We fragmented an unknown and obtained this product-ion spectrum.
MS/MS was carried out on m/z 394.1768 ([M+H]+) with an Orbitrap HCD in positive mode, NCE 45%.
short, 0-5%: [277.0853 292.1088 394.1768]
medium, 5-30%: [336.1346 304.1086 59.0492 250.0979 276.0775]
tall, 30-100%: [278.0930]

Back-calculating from [M+H]+, 394.1768 - 1.0073 yields a neutral mass of 393.1695 Da.
The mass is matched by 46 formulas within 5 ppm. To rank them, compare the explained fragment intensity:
C22H23N3O4 +1.7 ppm, 100%
C12H21F2N9O4 +2.7 ppm, 100%
C14H27N5O6S +3.4 ppm, 100%
Parsimony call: C22H23N3O4 (+1.7 ppm, RDBE 13) beats C12H21F2N9O4, which covers the fragments equally but needs more heteroatom kinds.
Major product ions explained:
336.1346 C19H18N3O3+, loss of C3H6O
304.1086 C18H14N3O2+, loss of C4H10O2
278.0930 C16H12N3O2+, loss of C6H12O2
250.0979 C15H12N3O+, loss of C7H12O3
59.0492 C3H7O+, loss of C19H17N3O3
Interpreted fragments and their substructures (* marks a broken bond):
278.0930 *Oc1cc2ncnc(Nc3cccc(C#C)c3)c2cc1O*
Top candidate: Erlotinib, C22H23N3O4, SMILES C#Cc1cccc(Nc2ncnc3cc(OCCOC)c(OCCOC)cc23)c1
